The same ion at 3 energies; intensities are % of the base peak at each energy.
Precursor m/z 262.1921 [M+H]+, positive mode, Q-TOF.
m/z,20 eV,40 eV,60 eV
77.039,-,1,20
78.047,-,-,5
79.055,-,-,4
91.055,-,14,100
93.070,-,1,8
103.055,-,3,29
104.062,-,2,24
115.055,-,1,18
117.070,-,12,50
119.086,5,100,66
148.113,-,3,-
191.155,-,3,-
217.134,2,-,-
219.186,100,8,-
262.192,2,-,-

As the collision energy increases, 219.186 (C14H23N2+) gives way to 91.055 (C7H7+) as the dominant ion.
What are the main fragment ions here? 219.186 C14H23N2+; 119.086 C9H11+; 117.070 C9H9+; 115.055 C9H7+; 104.062 C8H8+; 103.055 C8H7+; 91.055 C7H7+; 77.039 C6H5+
What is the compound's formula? C15H23N3O
Output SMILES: Cc1ccc(CCN2CCCN(C(N)=O)CC2)cc1
Title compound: 4-[2-(4-methylphenyl)ethyl]-1,4-diazepane-1-carboxamide
